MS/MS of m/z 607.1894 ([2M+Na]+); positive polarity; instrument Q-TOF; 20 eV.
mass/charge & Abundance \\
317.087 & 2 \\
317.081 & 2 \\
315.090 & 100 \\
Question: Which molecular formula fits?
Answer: C13H16N4O2S
Question: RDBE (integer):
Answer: 8
